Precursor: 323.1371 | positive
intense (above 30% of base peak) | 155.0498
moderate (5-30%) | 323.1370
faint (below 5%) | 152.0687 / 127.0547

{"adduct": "[M+H]+", "neutral_mass": "322.1293", "formula": "C17H17F3N2O", "fragments": "155.0498 C11H7O+, 127.0547 C10H7+", "smiles": "NC1CCC(C(F)(F)F)N(C(=O)c2ccc3ccccc3c2)C1", "instrument": "Bruker timsTOF Pro 2", "collision_energy": "20 eV", "ccs": "169.9"}
